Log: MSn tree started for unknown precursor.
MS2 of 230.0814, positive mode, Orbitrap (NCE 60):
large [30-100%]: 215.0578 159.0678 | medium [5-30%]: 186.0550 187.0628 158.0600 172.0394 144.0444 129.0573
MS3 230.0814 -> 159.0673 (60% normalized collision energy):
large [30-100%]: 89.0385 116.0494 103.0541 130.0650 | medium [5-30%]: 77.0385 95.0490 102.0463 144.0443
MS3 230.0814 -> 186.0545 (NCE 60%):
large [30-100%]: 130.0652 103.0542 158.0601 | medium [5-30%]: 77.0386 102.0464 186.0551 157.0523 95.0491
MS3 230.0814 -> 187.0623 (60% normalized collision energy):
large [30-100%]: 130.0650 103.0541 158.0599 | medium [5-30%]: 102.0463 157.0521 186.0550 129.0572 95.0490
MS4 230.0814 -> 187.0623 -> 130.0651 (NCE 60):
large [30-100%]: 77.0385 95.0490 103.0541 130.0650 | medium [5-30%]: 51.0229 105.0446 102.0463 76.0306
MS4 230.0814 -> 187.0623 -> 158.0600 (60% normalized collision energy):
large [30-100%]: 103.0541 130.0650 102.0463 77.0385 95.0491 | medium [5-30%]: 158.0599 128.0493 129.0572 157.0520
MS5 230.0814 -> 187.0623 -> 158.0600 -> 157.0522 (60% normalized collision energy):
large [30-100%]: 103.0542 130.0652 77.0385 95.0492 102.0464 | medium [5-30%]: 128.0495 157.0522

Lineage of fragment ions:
C13H12NO3+ -(C2H4O)-> C11H8NO2+
C13H12NO3+ -(C2H3O)-> C11H9NO2+ -(CHO)-> C10H8NO+ -(H)-> C10H7NO+
1. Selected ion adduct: [M+H]+
2. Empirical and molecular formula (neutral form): C13H11NO3
3. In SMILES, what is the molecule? COc1ccc2c(OC)c3ccoc3nc2c1
4. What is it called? Evolitrine
